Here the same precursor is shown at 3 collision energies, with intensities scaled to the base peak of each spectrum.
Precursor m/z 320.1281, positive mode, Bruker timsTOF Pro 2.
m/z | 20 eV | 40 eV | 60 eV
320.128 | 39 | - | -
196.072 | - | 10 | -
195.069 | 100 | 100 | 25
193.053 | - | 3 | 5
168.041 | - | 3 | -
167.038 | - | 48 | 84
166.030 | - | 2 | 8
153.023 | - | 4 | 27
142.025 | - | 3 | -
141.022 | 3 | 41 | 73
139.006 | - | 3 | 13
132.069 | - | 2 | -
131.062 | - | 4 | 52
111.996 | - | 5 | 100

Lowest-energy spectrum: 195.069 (C10H12ClN2+) on top. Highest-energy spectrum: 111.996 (C5H3ClN+) on top.
{"adduct": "[M+H]+", "fragments": "195.069 C10H12ClN2+; 167.038 C8H8ClN2+; 153.023 C7H6ClN2+; 141.022 C6H6ClN2+; 139.006 C6H4ClN2+; 111.996 C5H3ClN+", "formula": "C15H18ClN5O", "name": "1-[1-(5-chloropyridin-2-yl)piperidin-3-yl]-N-methyl-1H-pyrazole-3-carboxamide", "smiles": "CNC(=O)c1ccn(C2CCCN(c3ccc(Cl)cn3)C2)n1"}
